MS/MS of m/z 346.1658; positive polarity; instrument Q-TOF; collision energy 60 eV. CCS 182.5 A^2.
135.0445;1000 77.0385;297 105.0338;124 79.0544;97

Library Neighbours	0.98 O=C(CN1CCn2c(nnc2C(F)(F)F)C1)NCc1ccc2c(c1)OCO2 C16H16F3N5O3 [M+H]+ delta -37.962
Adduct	[M+H]+
Formula	C19H23NO5
Precursor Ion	C19H24NO5+
Fragments	135.0445 C8H7O2+, 105.0338 C7H5O+, 79.0544 C6H7+, 77.0385 C6H5+
Groups	carboxylic acid; amide; benzene ring
Smiles	O1COc2cc(CN(CC3CC3)C(=O)C3CCC(C(=O)O)C3)ccc21
